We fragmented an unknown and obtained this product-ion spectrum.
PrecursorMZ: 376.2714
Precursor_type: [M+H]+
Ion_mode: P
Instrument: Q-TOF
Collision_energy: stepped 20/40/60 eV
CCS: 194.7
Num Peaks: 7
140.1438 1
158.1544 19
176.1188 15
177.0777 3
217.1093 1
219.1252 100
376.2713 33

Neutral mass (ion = [M+H]+): 376.2714 - 1.0073 = 375.2641 Da.
Candidates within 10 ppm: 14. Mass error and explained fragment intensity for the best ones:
C17H34FN5O3 -1.2 ppm, 89%
C20H33N5O2 +1.9 ppm, 100%
C18H38N3O3P -2.5 ppm, 89%
C15H34ClN9 +4.1 ppm, 89%
C18H32F3N5 +8.4 ppm, 89%
C20H33N5O2 accounts for the largest share of fragment intensity and is selected (+1.9 ppm, RDBE 7).
My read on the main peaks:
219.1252 C11H15N4O+, loss of C9H19NO
177.0777 C8H9N4O+, loss of C12H25NO
176.1188 C10H14N3+, loss of C10H20N2O2
158.1544 C9H20NO+, loss of C11H14N4O
Substructures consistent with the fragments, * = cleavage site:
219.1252 *C(=O)NCc1cc(C)nc(N2CCCC2)n1
176.1188 *Cc1cc(C)nc(N2CCCC2)n1
158.1544 *N1CCCC(CO)(C(C)C)C1
Solution: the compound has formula C20H33N5O2 and SMILES Cc1cc(CNC(=O)N2CCCC(CO)(C(C)C)C2)nc(N2CCCC2)n1.
